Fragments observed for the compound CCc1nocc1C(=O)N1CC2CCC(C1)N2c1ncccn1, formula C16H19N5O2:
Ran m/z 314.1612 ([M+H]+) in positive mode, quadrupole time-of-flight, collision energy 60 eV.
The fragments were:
68.014 -- 100 C3H2NO+, 77.039 -- 10 C6H5+, 79.030 -- 12 C4H3N2+, 79.055 -- 10 C6H7+, 80.050 -- 4 C5H6N+, 81.058 -- 6 C5H7N+, 94.066 -- 6 C6H8N+, 96.009 -- 25 C4H2NO2+, 96.045 -- 6 C5H6NO+, 96.056 -- 24 C4H6N3+, 96.081 -- 17 C6H10N+, 108.056 -- 11 C5H6N3+, 120.056 -- 15 C6H6N3+, 132.056 -- 6 C7H6N3+, 133.064 -- 8, 134.072 -- 17 C7H8N3+, 146.072 -- 19 C8H8N3+, 160.087 -- 5 C9H10N3+, 174.103 -- 16 C10H12N3+, 191.129 -- 5 C10H15N4+
